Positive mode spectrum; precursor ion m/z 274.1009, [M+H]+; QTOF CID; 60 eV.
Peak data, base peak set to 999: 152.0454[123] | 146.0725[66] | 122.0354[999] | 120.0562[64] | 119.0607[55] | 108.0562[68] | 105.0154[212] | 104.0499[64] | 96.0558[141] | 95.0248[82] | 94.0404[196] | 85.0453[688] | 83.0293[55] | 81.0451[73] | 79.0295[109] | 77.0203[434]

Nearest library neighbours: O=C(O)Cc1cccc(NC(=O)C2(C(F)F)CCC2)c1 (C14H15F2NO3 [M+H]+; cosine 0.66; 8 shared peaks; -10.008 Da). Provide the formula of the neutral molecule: C11H13F2N3O3. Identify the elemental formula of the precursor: C11H14F2N3O3+. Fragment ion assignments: 152.0454 C6H6N3O2+; 122.0354 C5H4N3O+; 105.0154 C4H3F2O+; 96.0558 C4H6N3+; 94.0404 C4H4N3+; 85.0453 C5H6F+; 79.0295 C4H3N2+; 77.0203 C3H3F2+. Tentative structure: O=C(O)Cn1ccc(NC(=O)C2(C(F)F)CCC2)n1. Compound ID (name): 2-{3-[1-(difluoromethyl)cyclobutaneamido]-1H-pyrazol-1-yl}acetic acid.
